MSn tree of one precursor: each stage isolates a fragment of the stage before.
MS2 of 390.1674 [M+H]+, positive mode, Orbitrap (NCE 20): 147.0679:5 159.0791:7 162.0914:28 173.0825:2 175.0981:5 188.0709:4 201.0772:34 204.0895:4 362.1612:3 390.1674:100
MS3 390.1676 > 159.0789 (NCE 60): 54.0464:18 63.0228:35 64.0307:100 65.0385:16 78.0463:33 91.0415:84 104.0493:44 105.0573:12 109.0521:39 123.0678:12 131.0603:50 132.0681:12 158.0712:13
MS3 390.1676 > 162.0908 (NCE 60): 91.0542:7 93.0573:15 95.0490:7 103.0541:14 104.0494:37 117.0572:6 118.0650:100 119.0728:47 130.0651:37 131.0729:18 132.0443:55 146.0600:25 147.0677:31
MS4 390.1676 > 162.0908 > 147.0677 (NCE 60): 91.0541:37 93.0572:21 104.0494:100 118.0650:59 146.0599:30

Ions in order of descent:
C20H20N7O2+ -(C11H11N4O2)-> C9H9N3+
FORMULA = C20H19N7O2
SMILES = COc1ccc(-n2nnc(C(=O)NCc3ccnc(-n4ccnc4)c3)c2C)cc1
